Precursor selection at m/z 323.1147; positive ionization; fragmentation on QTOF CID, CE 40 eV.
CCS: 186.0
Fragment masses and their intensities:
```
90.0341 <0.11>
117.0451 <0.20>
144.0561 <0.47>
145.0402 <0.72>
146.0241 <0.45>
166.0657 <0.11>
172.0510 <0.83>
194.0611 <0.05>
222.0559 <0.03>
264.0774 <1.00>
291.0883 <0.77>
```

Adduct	[M+H]+
Neutral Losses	CH4O (methanol) to 291.0883
Formula	C17H14N4O3
Smiles	COC(=O)c1ccccc1NC(=O)c1cccc(-n2cncn2)c1
